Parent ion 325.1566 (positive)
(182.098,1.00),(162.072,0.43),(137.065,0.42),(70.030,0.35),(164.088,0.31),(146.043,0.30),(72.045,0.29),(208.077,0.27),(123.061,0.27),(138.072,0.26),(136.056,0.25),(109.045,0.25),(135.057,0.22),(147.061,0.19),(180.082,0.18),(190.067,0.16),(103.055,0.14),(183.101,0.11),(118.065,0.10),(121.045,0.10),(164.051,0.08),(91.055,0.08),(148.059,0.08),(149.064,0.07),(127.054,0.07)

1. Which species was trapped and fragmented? [M+H]+
2. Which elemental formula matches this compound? C16H21FN2O4
3. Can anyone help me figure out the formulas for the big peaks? 182.098 C10H13FNO+, 164.088 C10H11FN+, 162.072 C10H9FN+, 137.065 C8H8FN+, 70.030 C3H4NO+
4. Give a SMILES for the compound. c1cc(F)ccc1C1CN(C(=O)NC2COCC2OC)CCO1
5. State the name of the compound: rac-2-(4-fluorophenyl)-N-[(3R,4R)-4-methoxyoxolan-3-yl]morpholine-4-carboxamide
6. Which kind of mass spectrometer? Bruker timsTOF Pro 2
7. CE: 40 eV
8. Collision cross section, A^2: 176.7
